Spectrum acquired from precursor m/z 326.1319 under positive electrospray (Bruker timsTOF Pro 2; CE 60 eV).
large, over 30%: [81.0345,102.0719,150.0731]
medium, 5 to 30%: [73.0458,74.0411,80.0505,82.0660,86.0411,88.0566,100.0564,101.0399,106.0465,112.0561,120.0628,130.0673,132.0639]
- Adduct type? [M+H]+
- Formula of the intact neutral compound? C15H17F2N3O3
- Moieties: amide; lactam; alcohol; tertiary amine; benzene ring; pyrrolidine
- Proposed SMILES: C1(CO)CC(F)(F)CN1CC(=O)N1CC(=O)Nc2ccccc21
